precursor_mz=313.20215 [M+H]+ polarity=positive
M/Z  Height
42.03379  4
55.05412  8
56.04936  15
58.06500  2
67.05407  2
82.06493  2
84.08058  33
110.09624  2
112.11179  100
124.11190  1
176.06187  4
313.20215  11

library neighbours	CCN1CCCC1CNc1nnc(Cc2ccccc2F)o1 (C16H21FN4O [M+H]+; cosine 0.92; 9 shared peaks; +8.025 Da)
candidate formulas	C18H24N4O (-0.4 ppm), C18H32S2 (+1.1 ppm), C10H26ClFN8 (-1.4 ppm), C15H30F2O2S (+4.5 ppm); 11 CHNOPSFCl formulas within 5 ppm
formula	C18H24N4O
fragments	112.11179 C7H14N+, 84.08058 C5H10N+, 56.04936 C3H6N+, 55.05412 C4H7+, 42.03379 C2H4N+
name	N-[(1-ethyl-2-pyrrolidinyl)methyl]-N-[3-(2-pyrimidinyloxy)benzyl]amine
smiles	CCN1CCCC1CNCc1cccc(Oc2ncccn2)c1
instrument	Orbitrap ID-X, MSn scans merged into one pseudo-MS2
collision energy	merged NCE 20/30/40/60
